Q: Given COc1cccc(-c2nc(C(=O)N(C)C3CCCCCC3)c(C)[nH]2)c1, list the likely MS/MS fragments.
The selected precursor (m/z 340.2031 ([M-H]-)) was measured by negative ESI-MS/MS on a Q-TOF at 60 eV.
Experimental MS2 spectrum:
[118.0303, 999]
[144.0695, 353]
[145.0538, 112]
[171.0562, 110]
[172.0642, 444]
[185.0721, 198]
[186.0796, 118]
[199.0514, 452]
CCS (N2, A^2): 201.2
